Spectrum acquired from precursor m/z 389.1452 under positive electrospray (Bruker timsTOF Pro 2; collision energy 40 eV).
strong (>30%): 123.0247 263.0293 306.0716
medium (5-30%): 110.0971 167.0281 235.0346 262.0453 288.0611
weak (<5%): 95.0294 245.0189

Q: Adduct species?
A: [M+H]+
Q: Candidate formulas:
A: C19H21FN4O2S (+2.6 ppm), C16H19F3N4O4 (+5.4 ppm), C12H18F2N10OS (+6.5 ppm), C16H23Cl2FN6 (+8.7 ppm), C15H17FN10S (+9.5 ppm); 131 CHNOPSFCl formulas within 10 ppm
Q: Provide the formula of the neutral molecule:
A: C19H21FN4O2S
Q: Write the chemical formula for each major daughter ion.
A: 306.0716 C14H13FN3O2S+, 263.0293 C12H8FN2O2S+, 123.0247 C7H4FO+
Q: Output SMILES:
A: O=C(Cc1csc(NC(=O)c2ccccc2F)n1)NCCN1CC=CCC1
